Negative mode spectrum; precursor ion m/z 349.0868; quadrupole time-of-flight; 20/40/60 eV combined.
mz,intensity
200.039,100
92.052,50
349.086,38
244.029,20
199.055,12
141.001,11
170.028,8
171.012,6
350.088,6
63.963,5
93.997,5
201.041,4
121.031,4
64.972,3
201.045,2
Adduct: [M-H]-
Formula: C16H18N2O5S
Groups: carboxylic acid; methoxy; sulfonamide; benzene ring; pyridine
Name: 4-methoxy-3-{methyl[2-(pyridin-2-yl)ethyl]sulfamoyl}benzoic acid
Smiles: COc1ccc(C(=O)O)cc1S(=O)(=O)N(C)CCc1ccccn1
